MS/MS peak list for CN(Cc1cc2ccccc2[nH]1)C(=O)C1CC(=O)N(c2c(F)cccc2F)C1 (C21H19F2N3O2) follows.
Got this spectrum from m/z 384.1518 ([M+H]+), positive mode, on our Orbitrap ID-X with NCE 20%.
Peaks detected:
130.065/100 "C9H8N+" | 255.094/2 "C12H13F2N2O2+" | 267.094/6 "C13H13F2N2O2+"
